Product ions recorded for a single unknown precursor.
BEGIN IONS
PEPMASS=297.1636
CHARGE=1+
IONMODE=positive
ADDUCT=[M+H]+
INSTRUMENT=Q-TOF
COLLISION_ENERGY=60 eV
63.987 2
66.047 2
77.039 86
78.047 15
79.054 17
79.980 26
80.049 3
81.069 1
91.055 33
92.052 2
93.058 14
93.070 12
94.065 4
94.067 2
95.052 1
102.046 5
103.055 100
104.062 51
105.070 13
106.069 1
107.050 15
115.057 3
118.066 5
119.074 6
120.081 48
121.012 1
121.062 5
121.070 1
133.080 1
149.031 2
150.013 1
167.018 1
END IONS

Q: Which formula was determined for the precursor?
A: C15H25N2O2S+
Q: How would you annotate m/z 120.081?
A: C8H10N+
Q: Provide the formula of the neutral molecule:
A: C15H24N2O2S
Q: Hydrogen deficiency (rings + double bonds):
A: 5
Q: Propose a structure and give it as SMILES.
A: CC(C)C(NCCc1ccc(S(N)(=O)=O)cc1)C1CC1
Q: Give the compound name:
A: 4-{2-[(1-cyclopropyl-2-methylpropyl)amino]ethyl}benzene-1-sulfonamide
